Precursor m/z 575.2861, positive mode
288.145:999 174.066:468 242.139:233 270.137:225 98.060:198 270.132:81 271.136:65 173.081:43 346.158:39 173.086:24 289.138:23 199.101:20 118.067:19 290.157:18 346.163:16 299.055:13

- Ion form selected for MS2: [2M+H]+
- Elemental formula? C14H17N5O2
- Which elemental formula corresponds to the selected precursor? C28H35N10O4+
- What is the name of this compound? 5-(1-methyl-1H-pyrrol-3-yl)-N-(1-methyl-2-oxopyrrolidin-3-yl)-1H-pyrazole-3-carboxamide
- Proposed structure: C1(=O)C(NC(=O)c2cc(-c3ccn(C)c3)[nH]n2)CCN1C
- MS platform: Bruker timsTOF Pro 2
- CE: 20/40/60 eV combined
- Collision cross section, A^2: 247.0
